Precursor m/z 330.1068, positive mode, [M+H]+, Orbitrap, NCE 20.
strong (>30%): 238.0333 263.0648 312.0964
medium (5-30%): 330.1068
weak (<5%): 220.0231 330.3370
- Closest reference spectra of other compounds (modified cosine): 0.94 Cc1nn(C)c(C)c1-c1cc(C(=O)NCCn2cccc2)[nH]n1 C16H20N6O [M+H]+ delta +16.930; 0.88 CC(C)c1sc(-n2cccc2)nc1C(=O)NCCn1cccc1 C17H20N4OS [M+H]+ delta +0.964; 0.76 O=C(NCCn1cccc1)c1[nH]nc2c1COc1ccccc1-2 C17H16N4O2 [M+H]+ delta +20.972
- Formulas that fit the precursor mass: C9H17F6N3OS (-0.4 ppm), C10H24N3O3PS2 (-0.4 ppm), C17H16FN3OS (-0.9 ppm), C12H16F5N3S (+3.1 ppm); 31 CHNOPSFCl formulas within 5 ppm
- Molecular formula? C17H16FN3OS
- What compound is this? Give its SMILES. c1(C(=O)NCCn2cccc2)nc(C)sc1-c1ccc(F)cc1
